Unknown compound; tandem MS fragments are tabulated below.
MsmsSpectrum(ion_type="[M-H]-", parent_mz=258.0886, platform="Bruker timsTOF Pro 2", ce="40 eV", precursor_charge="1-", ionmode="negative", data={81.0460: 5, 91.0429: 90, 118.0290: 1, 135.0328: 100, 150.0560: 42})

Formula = C13H13N3O3
Groups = ester; amide; methoxy; benzene ring; pyrazole
Smiles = COC(=O)c1ccc(NC(=O)c2cnn(C)c2)cc1
